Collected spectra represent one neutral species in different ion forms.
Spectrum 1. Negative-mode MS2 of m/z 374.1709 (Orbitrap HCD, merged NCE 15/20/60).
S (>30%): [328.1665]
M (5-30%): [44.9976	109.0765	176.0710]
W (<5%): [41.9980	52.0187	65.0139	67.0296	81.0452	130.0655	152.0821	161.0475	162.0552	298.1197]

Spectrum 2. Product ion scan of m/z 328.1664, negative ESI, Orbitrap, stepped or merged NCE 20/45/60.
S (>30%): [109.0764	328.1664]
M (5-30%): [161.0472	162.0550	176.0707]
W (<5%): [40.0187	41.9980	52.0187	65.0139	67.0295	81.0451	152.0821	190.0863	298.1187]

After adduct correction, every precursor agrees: 329.1727 from 374.1709 as [M+HCOO]-, 329.1737 from 328.1664 as [M-H]-.
formula: C18H23N3O3
fragments: from the [M-H]- precursor, 176.0707 C10H10NO2-, 162.0550 C9H8NO2-, 161.0472 C9H7NO2-, 109.0764 C6H9N2-, 65.0139 C3HN2-
smiles: COc1cc2c(cc1OC)C(NC(=O)c1cc(C(C)C)[nH]n1)CC2
